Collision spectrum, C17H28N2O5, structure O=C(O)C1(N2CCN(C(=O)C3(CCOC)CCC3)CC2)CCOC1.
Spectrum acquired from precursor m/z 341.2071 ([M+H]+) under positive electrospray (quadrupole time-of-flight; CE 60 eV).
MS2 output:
Tall (above 30% of base peak)	81.070	79.055
Medium (5-30%)	77.038
Short (below 5%)	166.110	71.062	66.046
